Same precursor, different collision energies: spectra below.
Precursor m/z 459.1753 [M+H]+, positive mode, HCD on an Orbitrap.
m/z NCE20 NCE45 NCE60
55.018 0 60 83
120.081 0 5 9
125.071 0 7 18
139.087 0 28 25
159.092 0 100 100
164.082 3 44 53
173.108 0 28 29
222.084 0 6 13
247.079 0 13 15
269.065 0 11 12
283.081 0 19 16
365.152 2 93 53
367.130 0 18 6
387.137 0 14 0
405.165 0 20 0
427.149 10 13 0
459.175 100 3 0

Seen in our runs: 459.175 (C22H22F3N6O2+) tops the low-energy scan, 159.092 (C10H11N2+) tops the high-energy scan.
{"fragments": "427.149 C21H18F3N6O+; 405.165 C19H20F3N6O+; 387.137 C21H16FN6O+; 365.152 C19H18FN6O+; 283.081 C12H10F3N4O+; 269.065 C11H8F3N4O+; 247.079 C12H9F2N4+; 159.092 C10H11N2+", "formula": "C22H21F3N6O2", "class": "Benzenoids > Benzene and substituted derivatives > Anilides", "smiles": "C=CC(=O)Nc1cc(C)ccc1Nc1nc(Nc2cc(OC)ncc2C)ncc1C(F)(F)F"}
